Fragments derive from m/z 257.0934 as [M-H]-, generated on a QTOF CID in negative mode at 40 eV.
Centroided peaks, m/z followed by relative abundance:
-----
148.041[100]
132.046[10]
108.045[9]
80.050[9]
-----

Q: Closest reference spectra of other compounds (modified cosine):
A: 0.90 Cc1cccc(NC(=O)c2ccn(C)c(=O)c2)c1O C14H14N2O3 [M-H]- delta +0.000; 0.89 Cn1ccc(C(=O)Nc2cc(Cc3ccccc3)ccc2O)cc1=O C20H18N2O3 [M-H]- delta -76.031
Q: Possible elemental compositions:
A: C14H14N2O3 (+0.9 ppm), C11H15FN2O4 (-3.5 ppm), C11H21ClF2S (-5.3 ppm); 25 CHNOPSFCl formulas within 10 ppm
Q: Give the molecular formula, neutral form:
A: C14H14N2O3
Q: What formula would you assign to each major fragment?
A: 148.041 C8H6NO2-; 132.046 C8H6NO-; 108.045 C6H6NO-; 80.050 C5H6N-
Q: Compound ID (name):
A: N-(2-hydroxy-5-methylphenyl)-1-methyl-2-oxo-1,2-dihydropyridine-4-carboxamide
Q: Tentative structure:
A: Cc1ccc(O)c(NC(=O)c2ccn(C)c(=O)c2)c1
